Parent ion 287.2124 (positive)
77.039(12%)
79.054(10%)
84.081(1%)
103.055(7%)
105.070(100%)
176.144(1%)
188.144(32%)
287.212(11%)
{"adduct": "[M+H]+", "formula": "C18H26N2O", "fragments": "188.144 C13H18N+, 105.070 C8H9+, 103.055 C8H7+, 79.054 C6H7+, 77.039 C6H5+", "diagnostic_ions": "77.039 = phenyl", "smiles": "Cc1ccccc1CNC1(C(=O)NCC2CC2)CCCC1", "name": "N-(cyclopropylmethyl)-1-{[(2-methylphenyl)methyl]amino}cyclopentane-1-carboxamide", "instrument": "Bruker timsTOF Pro 2", "collision_energy": "20/40/60 eV combined", "ccs": "175.2"}
